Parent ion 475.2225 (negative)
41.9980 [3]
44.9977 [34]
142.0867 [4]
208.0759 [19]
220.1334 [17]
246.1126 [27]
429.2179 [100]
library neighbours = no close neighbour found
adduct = [M+HCOO]-
formula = C27H30N2O3
rdbe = 14
smiles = O=C(NCC(O)(c1ccccc1)C1CCOCC1)NC(c1ccccc1)c1ccccc1
instrument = Orbitrap ID-X
collision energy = NCE 20
